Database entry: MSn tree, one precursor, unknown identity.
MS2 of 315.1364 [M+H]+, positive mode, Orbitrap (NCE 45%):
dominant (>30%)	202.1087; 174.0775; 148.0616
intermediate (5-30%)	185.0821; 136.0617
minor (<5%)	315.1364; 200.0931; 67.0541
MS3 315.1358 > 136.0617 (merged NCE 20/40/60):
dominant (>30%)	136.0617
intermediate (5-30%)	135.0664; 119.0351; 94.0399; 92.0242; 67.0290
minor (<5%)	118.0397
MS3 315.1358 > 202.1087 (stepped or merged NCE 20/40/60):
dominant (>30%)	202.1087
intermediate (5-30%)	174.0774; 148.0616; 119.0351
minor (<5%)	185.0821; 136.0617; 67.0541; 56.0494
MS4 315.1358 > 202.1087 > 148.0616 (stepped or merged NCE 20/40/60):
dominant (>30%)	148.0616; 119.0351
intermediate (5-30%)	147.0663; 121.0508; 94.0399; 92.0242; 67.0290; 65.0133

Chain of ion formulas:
C15H16FN6O+ -(C10H10FNO)-> C5H6N5+
C15H16FN6O+ -(C5H4FNO)-> C10H12N5+ -(C4H6)-> C6H6N5+
1. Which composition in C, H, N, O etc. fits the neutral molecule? C15H15FN6O
2. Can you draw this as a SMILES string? Fc1ccc(OCC2CCN(c3ncnc4nc[nH]c34)C2)nc1
3. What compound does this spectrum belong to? 6-(3-{[(5-fluoropyridin-2-yl)oxy]methyl}pyrrolidin-1-yl)-9H-purine
